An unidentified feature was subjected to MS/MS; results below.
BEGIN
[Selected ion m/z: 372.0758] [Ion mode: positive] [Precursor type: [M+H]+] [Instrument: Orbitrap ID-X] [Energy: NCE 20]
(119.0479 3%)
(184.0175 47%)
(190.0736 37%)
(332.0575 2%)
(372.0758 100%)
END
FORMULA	C16H13N5O4S
SMILES	N#CCN(c1ccc2c(c1)OCCO2)S(=O)(=O)c1ccc2nncn2c1
NAME	N-(CYANOMETHYL)-N-(2,3-DIHYDRO-1,4-BENZODIOXIN-6-YL)-[1,2,4]TRIAZOLO[4,3-A]PYRIDINE-6-SULFONAMIDE
